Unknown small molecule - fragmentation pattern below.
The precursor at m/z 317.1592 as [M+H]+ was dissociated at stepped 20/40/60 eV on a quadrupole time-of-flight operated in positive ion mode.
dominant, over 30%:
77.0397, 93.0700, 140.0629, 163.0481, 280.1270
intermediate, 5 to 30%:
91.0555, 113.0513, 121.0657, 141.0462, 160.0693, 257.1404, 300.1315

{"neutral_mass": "316.1511", "fragments": "300.1315 C14H17F3N3O+; 280.1270 C14H16F2N3O+; 163.0481 C6H6F3N2+; 113.0513 C5H6FN2+; 93.0700 C7H9+", "neutral_losses": "H3N (ammonia) to 300.1315", "formula": "C14H19F3N4O", "smiles": "C12CC(C(=O)NCc3c(C(F)(F)F)cnn3C)CC1CC2N"}
